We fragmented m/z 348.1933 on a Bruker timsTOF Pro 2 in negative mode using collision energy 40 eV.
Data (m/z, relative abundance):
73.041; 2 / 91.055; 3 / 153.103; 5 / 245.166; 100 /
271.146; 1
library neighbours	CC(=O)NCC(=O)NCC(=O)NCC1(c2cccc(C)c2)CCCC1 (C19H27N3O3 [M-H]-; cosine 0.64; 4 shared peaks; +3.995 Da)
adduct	[M+HCOO]-
formula	C17H25N3O2
fragments	245.166 C15H21N2O-; 153.103 C8H13N2O-
smiles	CNC(=O)NCC(=O)NCC1(Cc2ccccc2)CCCC1
name	N-[(1-benzylcyclopentyl)methyl]-2-[(methylcarbamoyl)amino]acetamide
